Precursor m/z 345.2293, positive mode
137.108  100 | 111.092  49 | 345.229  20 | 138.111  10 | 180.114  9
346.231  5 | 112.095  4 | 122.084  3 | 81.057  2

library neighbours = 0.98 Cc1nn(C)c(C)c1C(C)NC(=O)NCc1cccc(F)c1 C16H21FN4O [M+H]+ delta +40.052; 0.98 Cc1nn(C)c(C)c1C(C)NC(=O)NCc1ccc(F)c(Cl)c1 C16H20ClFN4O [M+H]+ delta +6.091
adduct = [M+H]+
neutral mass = 344.2212
formula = C19H28N4O2
fragments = 180.114 C9H14N3O+, 137.108 C8H13N2+, 111.092 C6H11N2+
name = 1-[1-(3-methylphenoxy)propan-2-yl]-3-[1-(1,3,5-trimethyl-1H-pyrazol-4-yl)ethyl]urea
smiles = Cc1cccc(OCC(C)NC(=O)NC(C)c2c(C)nn(C)c2C)c1
instrument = Bruker timsTOF Pro 2
collision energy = 20/40/60 eV combined
ccs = 178.8
